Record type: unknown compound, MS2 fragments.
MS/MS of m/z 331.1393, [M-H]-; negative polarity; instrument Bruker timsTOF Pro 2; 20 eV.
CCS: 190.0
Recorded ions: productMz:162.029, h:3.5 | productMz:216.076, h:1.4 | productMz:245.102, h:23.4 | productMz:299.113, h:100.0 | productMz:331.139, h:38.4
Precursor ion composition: C14H18F3N4O2-. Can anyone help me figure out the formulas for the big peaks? 299.113 C13H14F3N4O-, 245.102 C10H12F3N4-, 162.029 C5H3F3N3-. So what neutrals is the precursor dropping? CH4O (methanol) to 299.113. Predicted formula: C14H19F3N4O2. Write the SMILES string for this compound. COCCC(=O)N1CCC(Nc2ccc(C(F)(F)F)nn2)CC1.
